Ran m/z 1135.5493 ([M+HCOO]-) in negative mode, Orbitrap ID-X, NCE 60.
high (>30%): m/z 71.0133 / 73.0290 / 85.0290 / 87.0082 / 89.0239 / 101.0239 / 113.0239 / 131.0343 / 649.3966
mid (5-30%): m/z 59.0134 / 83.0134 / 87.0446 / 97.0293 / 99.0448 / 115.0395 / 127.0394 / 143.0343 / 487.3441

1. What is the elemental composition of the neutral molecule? C53H86O23
2. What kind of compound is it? Prenol lipids
3. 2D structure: CC1OC(OC2C(OC(=O)C34CCC(C)(C)CC3C3=CCC5C6(C)CC(O)C(OC7OC(CO)C(O)C(O)C7O)C(C)(CO)C6CCC5(C)C3(C)CC4)OC(CO)C(O)C2O)C(O)C(O)C1OC1OCC(O)C(O)C1O
